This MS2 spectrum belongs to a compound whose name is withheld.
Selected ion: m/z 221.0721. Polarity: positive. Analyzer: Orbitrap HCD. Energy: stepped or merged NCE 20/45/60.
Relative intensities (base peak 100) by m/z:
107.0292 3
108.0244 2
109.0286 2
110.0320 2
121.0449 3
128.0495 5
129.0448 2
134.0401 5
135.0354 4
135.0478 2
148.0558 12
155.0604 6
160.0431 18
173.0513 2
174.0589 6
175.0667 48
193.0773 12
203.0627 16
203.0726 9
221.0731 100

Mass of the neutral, [M+H]+ basis: 221.0721 - 1.0073 = 220.0648 Da
We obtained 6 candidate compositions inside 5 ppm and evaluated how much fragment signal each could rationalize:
C11H9FN2O2 +0.1 ppm, 83%
C12H13O2P -2.2 ppm, 2%
C13H13ClO -3.0 ppm, 10%
C6H10ClFN6 +4.0 ppm, 8%
Annotation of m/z 175.0667 as C10H8FN2+ requires C11H9FN2O2; C13H13ClO cannot supply it.
Selected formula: C11H9FN2O2 (error +0.1 ppm, RDBE 8).
Main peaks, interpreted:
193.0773 C10H10FN2O+, loss of carbon monoxide (CO)
175.0667 C10H8FN2+, loss of formic acid (or H2O + CO) (CH2O2)
174.0589 C10H7FN2+, loss of CH3O2
160.0431 C9H5FN2+, loss of C2H5O2
155.0604 C10H7N2+, loss of CH3FO2
Bond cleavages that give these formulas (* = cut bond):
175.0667 *c1cc(F)cc2nc(C)c(C)nc12
174.0589 *c1cc(F)cc2nc(C)c(C)nc12
155.0604 *c1cc(*)c2nc(C)c(C)nc2c1
Match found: C11H9FN2O2 / Cc1nc2cc(F)cc(C(=O)O)c2nc1C
